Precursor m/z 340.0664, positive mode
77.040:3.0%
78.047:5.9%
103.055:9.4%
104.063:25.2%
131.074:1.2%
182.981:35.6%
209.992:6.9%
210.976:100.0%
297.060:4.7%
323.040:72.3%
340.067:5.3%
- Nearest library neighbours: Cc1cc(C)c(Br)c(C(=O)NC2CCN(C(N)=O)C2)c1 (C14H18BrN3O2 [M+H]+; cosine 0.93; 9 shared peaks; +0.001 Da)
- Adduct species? [M+H]+
- Formula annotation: C14H18BrN3O2
- Best-matching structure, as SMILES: O=C(N)N1CCC(NC(=O)c2cc(C)c(Br)cc2C)C1
- Putative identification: 3-(4-bromo-2,5-dimethylbenzamido)pyrrolidine-1-carboxamide
- Instrument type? Bruker timsTOF Pro 2
- Energy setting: stepped 20/40/60 eV
- CCS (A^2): 174.4
